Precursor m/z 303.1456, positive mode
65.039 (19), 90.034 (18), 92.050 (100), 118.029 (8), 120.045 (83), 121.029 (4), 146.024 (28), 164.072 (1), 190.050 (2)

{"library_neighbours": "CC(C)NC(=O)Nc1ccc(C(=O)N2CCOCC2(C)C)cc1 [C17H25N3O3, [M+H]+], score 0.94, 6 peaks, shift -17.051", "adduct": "[M+H]+", "neutral_mass": "302.1379", "formula": "C15H18N4O3", "groups": "ester, urea, benzene ring, pyrazole", "name": "2-(3,5-dimethyl-1H-pyrazol-1-yl)ethyl 4-(carbamoylamino)benzoate", "smiles": "c1cc(NC(N)=O)ccc1C(=O)OCCn1nc(C)cc1C", "instrument": "Bruker timsTOF Pro 2", "collision_energy": "60 eV", "ccs": "175.7"}
